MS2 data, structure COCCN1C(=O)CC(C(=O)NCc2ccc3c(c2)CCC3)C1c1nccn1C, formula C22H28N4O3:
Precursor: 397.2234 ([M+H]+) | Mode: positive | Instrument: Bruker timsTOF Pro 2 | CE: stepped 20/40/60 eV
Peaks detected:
83.061 6
110.061 6
121.077 12
131.086 36
149.072 12
224.141 9
365.198 11
397.226 100
Ion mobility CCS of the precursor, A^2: 201.7
